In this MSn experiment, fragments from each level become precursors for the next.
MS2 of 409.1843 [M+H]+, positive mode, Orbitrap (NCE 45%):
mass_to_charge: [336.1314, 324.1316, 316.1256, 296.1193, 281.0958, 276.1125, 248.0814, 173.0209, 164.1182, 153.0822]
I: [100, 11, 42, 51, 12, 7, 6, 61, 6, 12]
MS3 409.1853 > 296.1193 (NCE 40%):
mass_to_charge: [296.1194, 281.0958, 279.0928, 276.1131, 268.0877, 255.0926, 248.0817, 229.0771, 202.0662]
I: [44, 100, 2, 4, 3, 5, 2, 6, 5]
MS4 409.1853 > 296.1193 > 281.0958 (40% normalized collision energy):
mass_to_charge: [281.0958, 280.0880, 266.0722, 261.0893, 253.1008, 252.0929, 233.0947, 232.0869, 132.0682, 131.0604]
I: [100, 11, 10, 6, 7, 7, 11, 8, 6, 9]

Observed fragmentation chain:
C20H24F3N4O2+ -(C3H9F2NO)-> C17H15FN3O+ -(CH3)-> C16H12FN3O+
Give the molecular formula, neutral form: C20H23F3N4O2
Suggested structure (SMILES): CCC(=O)NCc1nc2c(n1CC)CN(C(=O)c1ccccc1C(F)(F)F)CC2
